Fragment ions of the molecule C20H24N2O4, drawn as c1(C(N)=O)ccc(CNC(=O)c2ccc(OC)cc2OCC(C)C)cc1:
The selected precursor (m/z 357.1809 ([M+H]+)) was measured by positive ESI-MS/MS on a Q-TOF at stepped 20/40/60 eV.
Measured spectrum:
m=77.039 i=45 (C6H5+)
m=79.054 i=37 (C6H7+)
m=91.055 i=21 (C7H7+)
m=95.050 i=59 (C6H7O+)
m=106.066 i=1000 (C7H8N+)
m=108.022 i=20
m=123.045 i=21 (C7H7O2+)
m=134.061 i=584 (C8H8NO+)
m=137.060 i=28 (C8H9O2+)
m=149.061 i=23 (C9H9O2+)
m=150.058 i=24 (C8H8NO2+)
m=151.040 i=962 (C8H7O3+)
m=207.102 i=203 (C12H15O3+)
m=284.092 i=219 (C16H14NO4+)
m=301.119 i=644 (C16H17N2O4+)
m=357.182 i=227 (C20H25N2O4+)
CCS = 196.3
